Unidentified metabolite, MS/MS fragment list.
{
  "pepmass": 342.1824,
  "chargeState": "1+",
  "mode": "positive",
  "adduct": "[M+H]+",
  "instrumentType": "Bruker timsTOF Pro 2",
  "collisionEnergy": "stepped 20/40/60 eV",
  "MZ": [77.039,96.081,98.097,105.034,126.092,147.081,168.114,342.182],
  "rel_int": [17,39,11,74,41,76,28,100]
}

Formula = C19H23N3O3
Groups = tertiary amine; benzene ring; morpholine; pyrrolidine
Smiles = c1ccc(C2(c3nc(C4CN5CCCC5CO4)no3)CCCO2)cc1
